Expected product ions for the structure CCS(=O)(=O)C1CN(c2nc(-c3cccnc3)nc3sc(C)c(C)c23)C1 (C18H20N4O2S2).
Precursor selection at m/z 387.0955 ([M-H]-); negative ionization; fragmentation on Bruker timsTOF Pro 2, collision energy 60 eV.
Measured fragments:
* 63.963 <72> [O2S-]
* 90.986 <9> [C2H3O2S-]
* 93.002 <100> [C2H5O2S-]
